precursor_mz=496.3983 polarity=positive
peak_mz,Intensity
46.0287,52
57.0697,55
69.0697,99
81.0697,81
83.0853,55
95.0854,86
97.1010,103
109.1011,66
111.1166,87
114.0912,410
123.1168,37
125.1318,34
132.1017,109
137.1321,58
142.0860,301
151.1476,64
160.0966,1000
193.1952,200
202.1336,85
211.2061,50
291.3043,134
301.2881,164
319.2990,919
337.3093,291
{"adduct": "[M+H]+", "neutral_mass": "495.3924", "candidate_formulas": "C30H54FNOS (0.0 ppm), C24H54ClN5O3 (-1.0 ppm), C27H52F3NO3 (+2.2 ppm), C29H53NO5 (-2.7 ppm); 14 CHNOPSFCl formulas within 5 ppm", "formula": "C29H53NO5", "fragments": "337.3093 C22H41O2+; 319.2990 C22H39O+; 301.2881 C22H37+; 291.3043 C21H39+; 193.1952 C14H25+; 160.0966 C7H14NO3+; 142.0860 C7H12NO2+; 114.0912 C6H12NO+", "rdbe": "4", "class": "Carboxylic acids and derivatives / Amino acids, peptides, and analogues", "smiles": "CCCCCCCCCCCC(CC1OC(=O)C1CCCCCC)OC(=O)C(CC(C)C)NC=O", "name": "orlistat", "instrument": "Orbitrap ID-X", "collision_energy": "NCE 15"}
